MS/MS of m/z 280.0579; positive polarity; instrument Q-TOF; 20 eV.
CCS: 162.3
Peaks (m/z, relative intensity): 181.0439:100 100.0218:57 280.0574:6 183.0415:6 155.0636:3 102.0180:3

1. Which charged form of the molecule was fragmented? [M+H]+
2. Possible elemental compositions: C6H12F3N3O4S (+2.0 ppm), C12H13N3OS2 (+2.2 ppm), C10H4F3N7 (+9.3 ppm); 47 CHNOPSFCl formulas within 10 ppm
3. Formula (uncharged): C12H13N3OS2
4. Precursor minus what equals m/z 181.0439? C4H5NS
5. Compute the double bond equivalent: 8
6. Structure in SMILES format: N(C(=O)Nc1ccsc1)c1nc2c(s1)CCCC2
